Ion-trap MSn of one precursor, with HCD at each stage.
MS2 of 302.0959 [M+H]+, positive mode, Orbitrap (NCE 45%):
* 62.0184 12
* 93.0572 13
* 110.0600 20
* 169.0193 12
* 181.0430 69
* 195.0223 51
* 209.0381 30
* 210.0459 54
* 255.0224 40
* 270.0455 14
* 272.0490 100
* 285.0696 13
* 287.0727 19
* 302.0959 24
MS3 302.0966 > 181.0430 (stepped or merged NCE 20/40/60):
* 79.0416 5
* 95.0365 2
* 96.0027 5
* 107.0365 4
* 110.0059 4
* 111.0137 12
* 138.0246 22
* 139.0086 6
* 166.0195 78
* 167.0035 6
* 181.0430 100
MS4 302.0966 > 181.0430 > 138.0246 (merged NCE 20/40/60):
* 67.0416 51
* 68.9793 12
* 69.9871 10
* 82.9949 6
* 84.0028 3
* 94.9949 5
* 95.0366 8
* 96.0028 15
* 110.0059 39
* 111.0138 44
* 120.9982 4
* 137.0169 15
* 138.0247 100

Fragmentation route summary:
C15H16N3O2S+ -(C7H7NO)-> C8H9N2OS+ -(C2H3O)-> C6H6N2S+
Question: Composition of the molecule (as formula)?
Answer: C15H15N3O2S
Question: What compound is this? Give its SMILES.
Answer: COc1ccc(OC)c2sc(NCc3ccccn3)nc12
Question: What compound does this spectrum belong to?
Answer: 4,7-dimethoxy-N-(pyridin-2-ylmethyl)benzo[d]thiazol-2-amine
